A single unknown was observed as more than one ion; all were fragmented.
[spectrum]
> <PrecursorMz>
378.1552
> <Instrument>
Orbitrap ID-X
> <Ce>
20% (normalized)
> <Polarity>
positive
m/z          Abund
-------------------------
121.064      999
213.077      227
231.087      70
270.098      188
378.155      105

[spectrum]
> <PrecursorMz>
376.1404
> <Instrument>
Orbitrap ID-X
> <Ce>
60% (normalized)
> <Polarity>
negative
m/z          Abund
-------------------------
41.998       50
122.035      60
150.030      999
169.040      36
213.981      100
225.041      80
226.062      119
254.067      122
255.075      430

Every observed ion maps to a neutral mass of 377.1479 from 378.1552 as [M+H]+, 377.1477 from 376.1404 as [M-H]-.
Assigned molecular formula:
C20H19N5O3
Assign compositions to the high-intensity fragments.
from the [M+H]+ precursor, 270.098 C13H12N5O2+, 121.064 C8H9O+
Tentative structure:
COc1ccc(Cn2c(=O)n(C)c(=O)c3c(Nc4ccccc4)[nH]nc32)cc1
